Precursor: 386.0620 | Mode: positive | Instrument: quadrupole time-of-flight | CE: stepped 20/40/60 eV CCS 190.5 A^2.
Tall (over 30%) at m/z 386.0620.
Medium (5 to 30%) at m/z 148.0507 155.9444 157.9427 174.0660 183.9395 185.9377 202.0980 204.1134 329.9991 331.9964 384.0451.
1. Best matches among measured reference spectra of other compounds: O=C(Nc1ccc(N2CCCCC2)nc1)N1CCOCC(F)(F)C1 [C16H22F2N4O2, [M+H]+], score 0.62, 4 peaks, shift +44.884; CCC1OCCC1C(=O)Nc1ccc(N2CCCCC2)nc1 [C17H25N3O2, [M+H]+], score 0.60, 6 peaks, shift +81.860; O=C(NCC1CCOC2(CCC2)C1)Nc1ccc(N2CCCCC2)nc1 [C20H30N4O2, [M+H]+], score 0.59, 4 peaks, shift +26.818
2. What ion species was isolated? [M+H]+
3. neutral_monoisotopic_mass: 385.0538
4. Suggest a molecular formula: C17H16BrN5O
5. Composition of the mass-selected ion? C17H17BrN5O+
6. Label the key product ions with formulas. 329.9991 C13H9BrN5O+, 155.9444 C5H3BrN+, 148.0507 C7H6N3O+
7. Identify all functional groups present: pyridine, piperidine, aryl bromide
8. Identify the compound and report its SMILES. Brc1cncc(-c2nc(-c3ccc(N4CCCCC4)nc3)no2)c1
9. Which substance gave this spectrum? 5-[5-(5-bromopyridin-3-yl)-1,2,4-oxadiazol-3-yl]-2-(piperidin-1-yl)pyridine
